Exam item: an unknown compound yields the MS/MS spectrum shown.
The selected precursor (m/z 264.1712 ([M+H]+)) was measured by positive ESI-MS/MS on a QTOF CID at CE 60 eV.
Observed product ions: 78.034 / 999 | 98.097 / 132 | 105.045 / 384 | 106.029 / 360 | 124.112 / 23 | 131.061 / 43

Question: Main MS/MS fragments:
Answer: 131.061 C8H7N2+, 106.029 C6H4NO+, 105.045 C6H5N2+, 98.097 C6H12N+, 78.034 C5H4N+
Question: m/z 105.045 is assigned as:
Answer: C6H5N2+
Question: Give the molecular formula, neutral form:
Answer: C14H21N3O2
Question: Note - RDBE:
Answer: 6
Question: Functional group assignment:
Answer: amide, alcohol, tertiary amine, pyridine, piperidine
Question: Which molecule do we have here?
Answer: N-[1-hydroxy-3-(piperidin-1-yl)propan-2-yl]pyridine-4-carboxamide
Question: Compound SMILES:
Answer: O=C(NC(CO)CN1CCCCC1)c1ccncc1
